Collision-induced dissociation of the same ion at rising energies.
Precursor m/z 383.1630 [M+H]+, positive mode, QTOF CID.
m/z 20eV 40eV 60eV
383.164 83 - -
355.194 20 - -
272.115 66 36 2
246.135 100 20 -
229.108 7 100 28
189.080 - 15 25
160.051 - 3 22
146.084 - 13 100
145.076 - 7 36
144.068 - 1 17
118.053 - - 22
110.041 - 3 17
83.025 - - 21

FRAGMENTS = 272.115 C13H14N5O2+; 246.135 C12H16N5O+; 229.108 C12H13N4O+; 189.080 C11H10FN2+; 160.051 C8H6N3O+; 145.076 C9H9N2+; 110.041 C6H5FN+
FORMULA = C19H19FN6O2
SMILES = Cc1noc(-c2cccnc2N2CCC(NC(=O)Nc3ccc(F)cc3)C2)n1
